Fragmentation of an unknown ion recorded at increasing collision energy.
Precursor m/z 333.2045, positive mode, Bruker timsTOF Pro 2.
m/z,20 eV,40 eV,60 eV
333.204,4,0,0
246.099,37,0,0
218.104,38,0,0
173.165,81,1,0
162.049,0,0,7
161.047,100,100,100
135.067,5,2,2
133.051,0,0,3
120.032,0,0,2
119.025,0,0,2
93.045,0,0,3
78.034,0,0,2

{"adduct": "[M+H]+", "formula": "C16H24N6O2", "smiles": "CC(C)(C)CNC(=O)C(C)(C)NC(=O)Nc1nc2ccccn2n1"}
